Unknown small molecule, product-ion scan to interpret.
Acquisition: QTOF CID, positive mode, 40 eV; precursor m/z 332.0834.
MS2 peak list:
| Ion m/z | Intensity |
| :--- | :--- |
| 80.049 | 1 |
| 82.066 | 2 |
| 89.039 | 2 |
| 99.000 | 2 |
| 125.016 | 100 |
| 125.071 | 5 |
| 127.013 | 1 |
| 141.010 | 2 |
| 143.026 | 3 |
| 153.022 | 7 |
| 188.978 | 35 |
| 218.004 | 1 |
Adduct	[M+H]+
Formula	C13H18ClN3O3S
Smiles	Cc1cc(Cl)ccc1S(=O)(=O)NCC1CCN(C(N)=O)C1
